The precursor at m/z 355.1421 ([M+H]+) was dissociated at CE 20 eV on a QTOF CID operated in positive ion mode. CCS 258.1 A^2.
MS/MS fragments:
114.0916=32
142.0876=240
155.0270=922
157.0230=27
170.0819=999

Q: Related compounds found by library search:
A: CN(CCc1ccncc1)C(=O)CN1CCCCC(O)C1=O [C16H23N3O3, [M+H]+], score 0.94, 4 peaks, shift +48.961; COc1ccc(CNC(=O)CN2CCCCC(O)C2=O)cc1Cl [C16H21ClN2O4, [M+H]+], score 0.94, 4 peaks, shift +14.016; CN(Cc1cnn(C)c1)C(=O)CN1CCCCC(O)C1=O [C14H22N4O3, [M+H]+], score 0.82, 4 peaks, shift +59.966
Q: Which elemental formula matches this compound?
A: C17H23ClN2O4
Q: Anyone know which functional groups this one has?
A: amide, lactam, alcohol, methoxy, benzene ring, aryl chloride
Q: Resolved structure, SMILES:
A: COc1ccc(CN(C)C(=O)CN2CCCCC(O)C2=O)cc1Cl
